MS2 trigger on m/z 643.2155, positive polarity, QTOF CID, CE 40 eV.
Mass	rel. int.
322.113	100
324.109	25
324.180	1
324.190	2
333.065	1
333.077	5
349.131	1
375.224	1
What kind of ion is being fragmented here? [2M+H]+
Deduce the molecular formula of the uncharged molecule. C16H17ClFN3O
